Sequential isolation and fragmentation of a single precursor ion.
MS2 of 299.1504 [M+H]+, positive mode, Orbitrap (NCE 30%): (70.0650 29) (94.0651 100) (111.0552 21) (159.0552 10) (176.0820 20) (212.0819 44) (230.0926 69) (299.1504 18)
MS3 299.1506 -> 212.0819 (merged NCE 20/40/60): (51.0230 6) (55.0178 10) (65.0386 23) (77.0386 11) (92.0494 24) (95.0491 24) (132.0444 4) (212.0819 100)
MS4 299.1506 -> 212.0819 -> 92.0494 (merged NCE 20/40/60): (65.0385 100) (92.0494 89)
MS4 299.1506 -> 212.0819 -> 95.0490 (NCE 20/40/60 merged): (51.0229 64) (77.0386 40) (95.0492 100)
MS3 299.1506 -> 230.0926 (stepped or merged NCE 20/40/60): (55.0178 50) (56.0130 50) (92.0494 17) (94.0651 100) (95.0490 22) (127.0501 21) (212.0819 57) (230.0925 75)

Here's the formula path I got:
C16H19N4O2+ -(C4H9NO)-> C12H10N3O+ -(C6H4N2O)-> C6H6N+
C16H19N4O2+ -(C4H7N)-> C12H12N3O2+
1. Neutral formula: C16H18N4O2
2. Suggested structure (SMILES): C12(CCNC1)CC2c1nc(CC(=O)Nc2ccccc2)no1
